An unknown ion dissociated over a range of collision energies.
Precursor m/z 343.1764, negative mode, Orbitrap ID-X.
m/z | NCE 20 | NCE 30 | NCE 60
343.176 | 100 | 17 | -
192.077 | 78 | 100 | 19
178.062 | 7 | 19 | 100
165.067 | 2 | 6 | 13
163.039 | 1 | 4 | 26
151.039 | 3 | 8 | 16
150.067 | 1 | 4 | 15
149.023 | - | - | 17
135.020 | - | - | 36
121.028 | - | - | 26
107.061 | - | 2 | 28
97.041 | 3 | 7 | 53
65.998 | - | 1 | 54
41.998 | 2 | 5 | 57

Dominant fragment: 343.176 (C18H23N4O3-) at low energy, 178.062 (C8H8N3O2-) at high energy.
{"adduct": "[M-H]-", "fragments": "192.077 C9H10N3O2-, 178.062 C8H8N3O2-, 163.039 C7H5N3O2-, 151.039 C6H5N3O2-, 150.067 C7H8N3O-, 149.023 C6H3N3O2-, 135.020 C6H3N2O2-, 121.028 C5H3N3O-", "formula": "C18H24N4O3", "smiles": "CCc1noc2nc(C)n(CC(=O)NCCC3=CCCCC3)c(=O)c12"}
